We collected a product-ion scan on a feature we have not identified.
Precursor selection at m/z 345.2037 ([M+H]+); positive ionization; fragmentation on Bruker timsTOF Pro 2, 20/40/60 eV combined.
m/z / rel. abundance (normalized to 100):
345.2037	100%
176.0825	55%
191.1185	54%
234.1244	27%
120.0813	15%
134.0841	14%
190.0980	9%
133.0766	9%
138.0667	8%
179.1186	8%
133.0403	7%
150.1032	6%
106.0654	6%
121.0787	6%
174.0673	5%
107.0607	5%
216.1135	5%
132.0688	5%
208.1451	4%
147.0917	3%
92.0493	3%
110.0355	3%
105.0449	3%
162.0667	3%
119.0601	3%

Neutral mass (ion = [M+H]+): 345.2037 - 1.0073 = 344.1964 Da.
How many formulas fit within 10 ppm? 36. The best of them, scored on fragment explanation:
C17H24N6O2 +1.0 ppm, 98%
C14H28ClF3N4 +2.8 ppm, 59%
C12H25ClN10 +3.5 ppm, 100%
C15H23F3N6 +8.1 ppm, 76%
C17H29FN2O2S +8.9 ppm, 83%
Both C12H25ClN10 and C17H24N6O2 rationalize the MS/MS pattern to the same extent, and the correct formula is C17H24N6O2 (+1.0 ppm, RDBE 9).
Annotated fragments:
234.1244 C12H16N3O2+, loss of C5H9N3
191.1185 C11H15N2O+, loss of C6H10N4O
190.0980 C10H12N3O+, loss of C7H13N3O
179.1186 C10H15N2O+, loss of C7H10N4O
176.0825 C9H10N3O+, loss of C8H15N3O
138.0667 C6H8N3O+, loss of C11H17N3O
134.0841 C8H10N2+, loss of C9H15N4O2
133.0766 C8H9N2+, loss of C9H16N4O2
133.0403 C7H5N2O+, loss of C10H20N4O
Here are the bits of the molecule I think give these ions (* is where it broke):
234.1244 *C(=O)NCc1ccc(N2CCOC(C)C2)nc1
191.1185 *Cc1ccc(N2CCOC(C)C2)nc1
190.0980 *NCc1ccc(N2CCOC(*)C2)nc1
179.1186 *c1ccc(N2CCOC(C)C2)nc1
On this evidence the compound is 3-(1-ethyl-1H-pyrazol-4-yl)-1-{[6-(2-methylmorpholin-4-yl)pyridin-3-yl]methyl}urea (C17H24N6O2), SMILES CCn1cc(NC(=O)NCc2ccc(N3CCOC(C)C3)nc2)cn1.
